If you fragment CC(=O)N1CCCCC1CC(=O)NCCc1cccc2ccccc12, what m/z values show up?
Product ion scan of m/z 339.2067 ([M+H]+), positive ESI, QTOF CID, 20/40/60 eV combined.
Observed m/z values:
84.0819 = 68% = C5H10N+
126.0923 = 62% = C7H12NO+
155.0865 = 11% = C12H11+
168.1031 = 100% = C9H14NO2+
339.2081 = 5% = C21H27N2O2+
Ion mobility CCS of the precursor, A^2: 176.1
